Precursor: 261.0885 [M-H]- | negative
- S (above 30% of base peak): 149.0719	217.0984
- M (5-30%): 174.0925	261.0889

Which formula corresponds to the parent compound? C13H14N2O4
Fragment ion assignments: 217.0984 C12H13N2O2-, 174.0925 C11H12NO-, 149.0719 C8H9N2O-
What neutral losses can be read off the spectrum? CO2 (carbon dioxide) to 217.0984
Tentative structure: NC(=O)Cc1ccc(NC(=O)C2(C(=O)O)CC2)cc1
Which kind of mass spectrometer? Bruker timsTOF Pro 2
Which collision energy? 20 eV
CCS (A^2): 165.7
